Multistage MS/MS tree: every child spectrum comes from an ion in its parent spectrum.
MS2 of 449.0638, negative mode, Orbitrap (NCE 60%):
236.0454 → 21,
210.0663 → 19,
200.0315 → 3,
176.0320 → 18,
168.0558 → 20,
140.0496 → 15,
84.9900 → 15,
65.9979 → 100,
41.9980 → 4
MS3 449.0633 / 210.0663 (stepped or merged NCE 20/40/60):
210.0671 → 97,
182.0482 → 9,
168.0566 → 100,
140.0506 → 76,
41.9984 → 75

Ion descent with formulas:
C20H13ClF3N4O3-, minus C8H5ClF3NO2 gives C12H8N3O-
adduct: [M+Cl]-
formula: C20H13F3N4O3
smiles: O=C(Cc1nnc(-c2ccc3ncccc3c2)o1)Nc1ccc(OC(F)(F)F)cc1
